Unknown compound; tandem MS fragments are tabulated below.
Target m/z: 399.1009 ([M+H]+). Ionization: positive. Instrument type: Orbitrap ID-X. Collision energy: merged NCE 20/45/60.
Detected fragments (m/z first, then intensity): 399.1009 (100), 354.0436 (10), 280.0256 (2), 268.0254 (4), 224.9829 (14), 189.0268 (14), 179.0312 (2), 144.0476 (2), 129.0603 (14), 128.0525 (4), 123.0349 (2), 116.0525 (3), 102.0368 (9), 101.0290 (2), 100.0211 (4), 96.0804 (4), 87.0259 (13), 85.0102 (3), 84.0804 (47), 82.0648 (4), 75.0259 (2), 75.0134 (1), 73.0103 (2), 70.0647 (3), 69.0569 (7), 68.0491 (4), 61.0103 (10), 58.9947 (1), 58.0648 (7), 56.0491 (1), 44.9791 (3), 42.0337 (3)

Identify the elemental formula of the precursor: C15H22F3N2O3S2+. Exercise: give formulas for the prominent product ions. 354.0436 C13H15F3NO3S2+; 224.9829 C7H4F3O3S+; 129.0603 C6H11NS+; 102.0368 C4H8NS+; 87.0259 C4H7S+; 84.0804 C5H10N+; 61.0103 C2H5S+; 58.0648 C3H8N+. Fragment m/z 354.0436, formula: C13H15F3NO3S2+. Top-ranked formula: C15H21F3N2O3S2. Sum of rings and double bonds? 5. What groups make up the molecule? tertiary amine, sulfonamide, thioether, benzene ring, trifluoromethyl. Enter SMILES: CN(C)CC1CSCCCN1S(=O)(=O)c1ccc(OC(F)(F)F)cc1.
